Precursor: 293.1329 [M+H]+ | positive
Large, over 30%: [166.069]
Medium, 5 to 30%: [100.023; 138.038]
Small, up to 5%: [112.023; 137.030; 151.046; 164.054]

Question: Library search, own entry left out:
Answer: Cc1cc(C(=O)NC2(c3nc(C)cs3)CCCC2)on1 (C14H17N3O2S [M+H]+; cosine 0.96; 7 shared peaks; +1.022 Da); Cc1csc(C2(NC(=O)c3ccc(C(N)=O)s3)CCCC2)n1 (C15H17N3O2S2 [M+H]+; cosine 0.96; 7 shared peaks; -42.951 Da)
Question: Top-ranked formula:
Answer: C15H20N2O2S
Question: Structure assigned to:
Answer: rac-(1R,5R)-N-[1-(4-methyl-1,3-thiazol-2-yl)cyclopentyl]-3-oxabicyclo[3.1.0]hexane-1-carboxamide
Question: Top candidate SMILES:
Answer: Cc1csc(C2(NC(=O)C34COCC3C4)CCCC2)n1
Question: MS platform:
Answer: Bruker timsTOF Pro 2
Question: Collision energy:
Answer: 40 eV
